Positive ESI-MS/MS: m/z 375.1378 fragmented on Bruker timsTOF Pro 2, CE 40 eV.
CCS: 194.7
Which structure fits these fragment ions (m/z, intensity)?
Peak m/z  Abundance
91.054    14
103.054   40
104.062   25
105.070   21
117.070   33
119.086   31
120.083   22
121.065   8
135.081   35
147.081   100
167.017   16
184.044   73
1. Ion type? [M+H]+
2. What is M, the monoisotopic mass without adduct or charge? 374.1300
3. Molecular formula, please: C19H22N2O4S
4. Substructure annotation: amide; sulfonamide; benzene ring
5. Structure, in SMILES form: CC(NC(=O)COc1ccc2c(c1)CCC2)c1cccc(S(N)(=O)=O)c1
